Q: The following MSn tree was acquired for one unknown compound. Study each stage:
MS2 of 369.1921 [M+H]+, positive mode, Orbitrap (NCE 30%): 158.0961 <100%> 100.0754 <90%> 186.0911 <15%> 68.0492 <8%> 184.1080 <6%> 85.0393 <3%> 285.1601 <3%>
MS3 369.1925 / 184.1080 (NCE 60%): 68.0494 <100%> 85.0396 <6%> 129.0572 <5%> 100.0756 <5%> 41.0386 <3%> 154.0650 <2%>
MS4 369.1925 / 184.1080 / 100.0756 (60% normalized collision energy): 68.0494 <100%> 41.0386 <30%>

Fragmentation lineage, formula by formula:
C20H25N4O3+, minus C12H11NO gives C8H14N3O2+, minus C3H4N2O gives C5H10NO+
What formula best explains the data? C20H24N4O3. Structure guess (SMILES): CCc1cccc2c(CC(=O)N3CC(OC)CC3c3nnc(C)o3)c[nH]c12.
